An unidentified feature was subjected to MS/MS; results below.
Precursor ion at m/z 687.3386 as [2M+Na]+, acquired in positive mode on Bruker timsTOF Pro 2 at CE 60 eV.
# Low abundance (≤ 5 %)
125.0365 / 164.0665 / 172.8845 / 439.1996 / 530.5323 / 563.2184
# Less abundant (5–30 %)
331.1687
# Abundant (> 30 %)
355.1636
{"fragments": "355.1636 C18H24N2NaO4+", "formula": "C18H24N2O4", "smiles": "COc1ccc2c(c1)OCC2CC(=O)N1CCN2CC(O)CC2C1"}
